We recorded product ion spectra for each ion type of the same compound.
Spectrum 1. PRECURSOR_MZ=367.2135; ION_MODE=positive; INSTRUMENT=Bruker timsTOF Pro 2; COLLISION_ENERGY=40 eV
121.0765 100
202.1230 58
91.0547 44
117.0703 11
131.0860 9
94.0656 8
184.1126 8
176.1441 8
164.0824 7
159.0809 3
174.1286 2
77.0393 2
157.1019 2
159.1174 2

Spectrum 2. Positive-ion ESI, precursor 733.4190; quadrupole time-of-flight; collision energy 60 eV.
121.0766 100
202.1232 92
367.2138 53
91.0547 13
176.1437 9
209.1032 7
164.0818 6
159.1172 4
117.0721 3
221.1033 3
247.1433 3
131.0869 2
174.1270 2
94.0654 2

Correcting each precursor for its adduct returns 366.2062 from 367.2135 as [M+H]+, 366.2059 from 733.4190 as [2M+H]+.
- Proposed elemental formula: C21H26N4O2
- Note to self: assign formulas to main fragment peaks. from the [2M+H]+ precursor, 367.2138 C21H27N4O2+; 202.1232 C13H16NO+; 176.1437 C12H18N+; 121.0766 C7H9N2+; 91.0547 C7H7+
- Top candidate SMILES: CC1CCN(C(=O)C(=O)NC2CCc3cn[nH]c3C2)CC1c1ccccc1
